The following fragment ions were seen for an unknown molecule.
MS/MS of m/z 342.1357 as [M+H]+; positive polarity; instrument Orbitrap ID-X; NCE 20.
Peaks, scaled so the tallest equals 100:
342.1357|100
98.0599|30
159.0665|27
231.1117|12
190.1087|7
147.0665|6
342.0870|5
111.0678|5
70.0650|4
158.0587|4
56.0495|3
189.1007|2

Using [M+H]+, the arithmetic 342.1357 - 1.0073 gives 341.1284 Da for M.
Taking C17H16FN5O2 from the 28 candidates at 5 ppm (-1.1 ppm error, RDBE 12).
Peak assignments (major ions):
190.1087 C9H12N5+, loss of C8H5FO2
159.0665 C8H7N4+, loss of C9H10FNO2
158.0587 C8H6N4+, loss of C9H11FNO2
147.0665 C7H7N4+, loss of C10H10FNO2
98.0599 C5H8NO+, loss of C12H9FN4O
70.0650 C4H8N+, loss of C13H9FN4O2
Result: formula C17H16FN5O2, SMILES CN(C(=O)COc1ccc(F)cc1)C1CN(c2nccnc2C#N)C1
